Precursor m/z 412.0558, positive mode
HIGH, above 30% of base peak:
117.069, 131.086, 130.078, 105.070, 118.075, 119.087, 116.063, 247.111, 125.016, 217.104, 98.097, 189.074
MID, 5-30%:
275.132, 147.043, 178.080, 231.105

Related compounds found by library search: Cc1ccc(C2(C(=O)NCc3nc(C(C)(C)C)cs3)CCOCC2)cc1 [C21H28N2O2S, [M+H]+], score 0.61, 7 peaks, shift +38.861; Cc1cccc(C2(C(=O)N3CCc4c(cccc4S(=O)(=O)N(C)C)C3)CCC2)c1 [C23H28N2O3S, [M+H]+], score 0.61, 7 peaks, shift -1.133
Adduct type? [M+Na]+
Which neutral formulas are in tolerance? C18H16FN3O2S2 (-0.6 ppm), C14H19ClF3NO4S (-2.5 ppm), C12H19Cl2F2N5OS (+2.7 ppm), C13H16F4NO6P (+3.7 ppm), C13H20Cl2F2N3O2P (+7.1 ppm); 178 CHNOPSFCl formulas within 10 ppm
What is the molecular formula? C18H16FN3O2S2
Annotate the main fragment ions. 117.069 C9H9+; 105.070 C8H9+
Molecular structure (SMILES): c1cc(S(=O)(=O)Nc2nnc(C3(c4ccccc4)CC3)s2)cc(C)c1F
Which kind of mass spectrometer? Bruker timsTOF Pro 2
Collision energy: 60 eV
Collision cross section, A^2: 204.2
